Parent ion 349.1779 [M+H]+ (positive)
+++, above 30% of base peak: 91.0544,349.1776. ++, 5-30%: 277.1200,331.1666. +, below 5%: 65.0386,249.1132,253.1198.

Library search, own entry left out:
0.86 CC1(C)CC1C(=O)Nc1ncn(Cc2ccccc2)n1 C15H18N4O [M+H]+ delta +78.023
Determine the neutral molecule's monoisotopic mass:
348.1699
Neutral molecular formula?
C19H20N6O
Which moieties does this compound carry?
alcohol, benzene ring, pyrrolidine, pyrimidine
What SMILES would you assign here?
n1cnc(N2CC3CC4CC3C2C4O)c2nnn(Cc3ccccc3)c12
Best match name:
4-{3-benzyl-3H-[1,2,3]triazolo[4,5-d]pyrimidin-7-yl}-4-azatricyclo[4.2.1.0,3,7]nonan-2-ol
Instrument:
Bruker timsTOF Pro 2
CE:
stepped 20/40/60 eV
CCS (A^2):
184.5
